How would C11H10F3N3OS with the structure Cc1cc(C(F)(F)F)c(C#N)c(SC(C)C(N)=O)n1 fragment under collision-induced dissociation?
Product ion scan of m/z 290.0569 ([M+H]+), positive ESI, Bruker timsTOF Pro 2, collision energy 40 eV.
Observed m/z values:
(165.0263 53) / (185.0324 66) / (187.0485 1000) / (191.0425 33) / (198.0184 48) / (199.0148 53) / (201.0645 73) / (205.0234 631) / (207.0209 30) / (211.0484 178) / (218.0244 250) / (219.0204 513) / (224.0207 27) / (225.0294 170) / (245.0358 998)
CCS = 156.9
